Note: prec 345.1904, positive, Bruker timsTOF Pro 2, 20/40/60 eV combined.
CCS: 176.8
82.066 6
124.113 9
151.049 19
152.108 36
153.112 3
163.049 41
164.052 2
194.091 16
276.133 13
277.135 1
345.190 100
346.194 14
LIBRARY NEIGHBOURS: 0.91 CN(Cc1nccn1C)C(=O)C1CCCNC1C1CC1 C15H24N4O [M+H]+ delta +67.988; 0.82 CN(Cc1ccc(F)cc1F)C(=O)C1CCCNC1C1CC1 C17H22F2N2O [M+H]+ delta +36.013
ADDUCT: [M+H]+
CANDIDATE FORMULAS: C16H23F3N4O (+2.1 ppm), C16H31F3S2 (+3.5 ppm), C14H28N6S2 (+4.2 ppm), C16H28F4OS (+9.9 ppm); 45 CHNOPSFCl formulas within 10 ppm
FORMULA: C16H23F3N4O
SMILES: CN(Cc1nccn1CC(F)(F)F)C(=O)C1CCCNC1C1CC1
